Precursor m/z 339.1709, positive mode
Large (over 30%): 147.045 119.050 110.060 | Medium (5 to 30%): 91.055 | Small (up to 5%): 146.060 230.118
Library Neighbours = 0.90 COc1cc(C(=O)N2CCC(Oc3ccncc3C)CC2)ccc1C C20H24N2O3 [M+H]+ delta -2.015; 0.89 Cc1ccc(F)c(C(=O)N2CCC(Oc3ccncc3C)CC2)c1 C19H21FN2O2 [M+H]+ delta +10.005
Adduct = [M+H]+
Formula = C20H22N2O3
Fragments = 147.045 C9H7O2+; 119.050 C8H7O+; 110.060 C6H8NO+
Smiles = Cc1cnccc1OC1CCN(C(=O)c2ccc3c(c2)COC3)CC1
Instrument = Bruker timsTOF Pro 2
Collision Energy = 40 eV
Ccs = 196.2
